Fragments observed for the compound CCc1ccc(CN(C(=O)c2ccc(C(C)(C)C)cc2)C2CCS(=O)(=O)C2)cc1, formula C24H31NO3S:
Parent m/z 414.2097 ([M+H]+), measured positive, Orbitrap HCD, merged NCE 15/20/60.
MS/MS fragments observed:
119.085/100 [C9H11+]
91.054/21 [C7H7+]
161.096/20 [C11H13O+]
117.070/7 [C9H9+]
414.210/3 [C24H32NO3S+]
